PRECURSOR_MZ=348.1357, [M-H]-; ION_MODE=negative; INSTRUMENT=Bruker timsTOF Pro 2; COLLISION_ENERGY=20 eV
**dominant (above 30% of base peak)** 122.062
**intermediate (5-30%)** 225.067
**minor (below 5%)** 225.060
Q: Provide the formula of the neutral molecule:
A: C20H19N3O3
Q: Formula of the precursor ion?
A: C20H18N3O3-
Q: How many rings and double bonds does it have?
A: 13
Q: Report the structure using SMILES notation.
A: O=C(CNC(=O)c1noc2c1CCCC2)Nc1cccc2ccccc12
